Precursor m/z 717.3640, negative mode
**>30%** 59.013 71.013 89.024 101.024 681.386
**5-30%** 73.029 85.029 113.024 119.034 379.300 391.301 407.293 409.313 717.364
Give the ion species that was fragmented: [M+Cl]-
Which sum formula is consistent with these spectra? C36H58O12
Major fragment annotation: 681.386 C36H57O12-, 101.024 C4H5O3-, 89.024 C3H5O3-, 71.013 C3H3O2-, 59.013 C2H3O2-
Identify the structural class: Lipids and lipid-like molecules / Steroids and steroid derivatives
Identify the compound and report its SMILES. C(O)C1(CO)C(OC2OC(CO)C(O)C(O)C2O)C(O)CC2(C)C1CCC1(C)C2CC=C2C3CC(C)(C)CCC3(C(=O)O)C(O)CC21C
Instrument: Orbitrap ID-X
Collision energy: stepped or merged NCE 20/30/60
